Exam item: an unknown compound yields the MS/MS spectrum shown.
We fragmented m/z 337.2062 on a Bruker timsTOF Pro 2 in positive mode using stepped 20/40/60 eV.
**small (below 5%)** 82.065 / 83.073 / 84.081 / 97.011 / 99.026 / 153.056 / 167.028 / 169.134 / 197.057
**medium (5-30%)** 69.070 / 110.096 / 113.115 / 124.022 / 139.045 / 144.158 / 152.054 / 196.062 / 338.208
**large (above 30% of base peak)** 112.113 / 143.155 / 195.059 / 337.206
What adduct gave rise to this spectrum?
[M+H]+
What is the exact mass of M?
336.1984
Parent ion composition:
C17H29N4OS+
Can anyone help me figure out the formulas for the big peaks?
195.059 C9H11N2OS+; 143.155 C8H19N2+; 112.113 C7H14N+
Interpret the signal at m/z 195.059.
C9H11N2OS+
If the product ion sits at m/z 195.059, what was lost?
C8H18N2
Anything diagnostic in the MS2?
84.081 = tetrahydropyridinium (piperidine type)
Composition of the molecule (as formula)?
C17H28N4OS
Degree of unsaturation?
6
What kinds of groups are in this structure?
tertiary amine; urea; piperidine; thiazole
2D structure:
CC1CN(C)CCC1N(C)C(=O)NCCc1nc(C2CC2)cs1
What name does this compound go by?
3-[2-(4-cyclopropyl-1,3-thiazol-2-yl)ethyl]-1-(1,3-dimethylpiperidin-4-yl)-1-methylurea
